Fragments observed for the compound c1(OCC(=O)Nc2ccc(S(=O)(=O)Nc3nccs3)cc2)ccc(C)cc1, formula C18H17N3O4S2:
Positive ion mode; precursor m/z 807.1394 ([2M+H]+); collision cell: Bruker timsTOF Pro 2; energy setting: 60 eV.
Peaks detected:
101.016	5	C3H5N2S+
106.065	6	C7H8N+
107.049	40	C7H7O+
121.066	7	C8H9O+
132.044	4	C8H6NO+
132.048	3
134.061	26	C8H8NO+
156.010	8	C6H6NO2S+
188.108	6
194.096	5
212.108	46	C14H14NO+
240.101	35
256.099	5
404.073	100	C18H18N3O4S2+
Ion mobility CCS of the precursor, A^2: 281.6
